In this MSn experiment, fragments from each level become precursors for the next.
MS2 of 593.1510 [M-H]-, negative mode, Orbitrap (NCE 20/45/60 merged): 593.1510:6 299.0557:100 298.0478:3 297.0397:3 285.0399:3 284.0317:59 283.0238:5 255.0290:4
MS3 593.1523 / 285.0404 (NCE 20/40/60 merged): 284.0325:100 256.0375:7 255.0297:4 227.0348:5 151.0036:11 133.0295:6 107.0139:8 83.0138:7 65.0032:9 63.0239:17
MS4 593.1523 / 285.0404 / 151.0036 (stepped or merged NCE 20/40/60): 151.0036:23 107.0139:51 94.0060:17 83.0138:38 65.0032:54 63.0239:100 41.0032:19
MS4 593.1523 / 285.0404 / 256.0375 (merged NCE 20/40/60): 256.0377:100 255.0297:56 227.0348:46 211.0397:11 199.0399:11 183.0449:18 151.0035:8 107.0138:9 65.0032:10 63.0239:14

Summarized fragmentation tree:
C27H29O15-, minus C12H20O9 gives C15H9O6-, minus CHO gives C14H8O5-
- Neutral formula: C27H30O15
- Chemotaxonomic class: Phenylpropanoids and polyketides > Flavonoids
- Which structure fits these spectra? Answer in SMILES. COc1cc(-c2cc(=O)c3c(O)cc(OC4OC(CO)C(O)C(O)C4OC4OCC(O)(CO)C4O)cc3o2)ccc1O
- Compound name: 3'-Methoxyapiin
